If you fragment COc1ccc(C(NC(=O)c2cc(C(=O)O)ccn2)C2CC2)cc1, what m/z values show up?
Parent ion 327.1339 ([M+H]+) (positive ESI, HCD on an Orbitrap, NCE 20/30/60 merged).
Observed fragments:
>30%: 327.1339 [C18H19N2O4+]; 281.1288 [C17H17N2O2+]; 161.0961 [C11H13O+]; 159.0805 [C11H11O+]; 106.0287 [C6H4NO+]; 91.0541 [C7H7+]
5-30%: 309.1236 [C18H17N2O3+]; 253.1337 [C16H17N2O+]; 167.0452 [C7H7N2O3+]; 158.0964 [C11H12N+]; 146.0726 [C10H10O+]; 139.0502 [C6H7N2O2+]; 131.0855 [C10H11+]; 129.0698 [C10H9+]; 121.0648 [C8H9O+]; 78.0337 [C5H4N+]
